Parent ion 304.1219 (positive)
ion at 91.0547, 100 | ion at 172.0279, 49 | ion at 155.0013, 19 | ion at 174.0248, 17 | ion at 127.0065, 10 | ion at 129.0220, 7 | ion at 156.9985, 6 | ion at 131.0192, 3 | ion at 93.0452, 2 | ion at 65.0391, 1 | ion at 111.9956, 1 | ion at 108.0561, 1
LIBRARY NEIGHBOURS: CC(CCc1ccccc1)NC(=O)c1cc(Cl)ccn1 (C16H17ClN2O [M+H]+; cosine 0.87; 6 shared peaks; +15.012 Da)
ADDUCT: [M+H]+
NEUTRAL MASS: 303.1138
FORMULA: C16H18ClN3O
FRAGMENTS: 172.0279 C6H7ClN3O+; 155.0013 C6H4ClN2O+; 91.0547 C7H7+
DIAGNOSTIC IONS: 91.0547 = benzyl/tropylium
SMILES: CC(CCc1ccccc1)Nc1ncc(C(N)=O)cc1Cl
INSTRUMENT: Bruker timsTOF Pro 2
COLLISION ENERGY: 40 eV
CCS: 169.1
